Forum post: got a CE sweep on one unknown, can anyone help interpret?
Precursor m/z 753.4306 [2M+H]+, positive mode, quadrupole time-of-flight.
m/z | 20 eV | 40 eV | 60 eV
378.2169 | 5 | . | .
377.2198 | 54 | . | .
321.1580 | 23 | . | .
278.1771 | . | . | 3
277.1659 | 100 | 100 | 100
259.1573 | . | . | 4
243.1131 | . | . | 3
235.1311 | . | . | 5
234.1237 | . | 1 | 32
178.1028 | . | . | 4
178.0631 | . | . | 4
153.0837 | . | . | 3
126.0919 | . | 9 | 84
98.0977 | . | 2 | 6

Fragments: 277.1659 C14H21N4O2+, 234.1237 C12H16N3O2+, 126.0919 C7H12NO+
Formula: C19H28N4O4
Smiles: CC1C(C(=O)Nc2cccc(NC(N)=O)c2)CCCN1C(=O)OC(C)(C)C
